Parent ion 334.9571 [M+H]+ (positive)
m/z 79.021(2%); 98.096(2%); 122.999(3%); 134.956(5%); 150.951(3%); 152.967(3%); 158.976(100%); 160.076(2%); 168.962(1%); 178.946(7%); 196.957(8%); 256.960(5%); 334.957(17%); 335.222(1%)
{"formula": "C12H9Cl3N2OS", "smiles": "c1c(Cl)ccc(Cn2ccsc2=NC(=O)CCl)c1Cl", "instrument": "Orbitrap ID-X", "collision_energy": "merged NCE 20/30/60"}
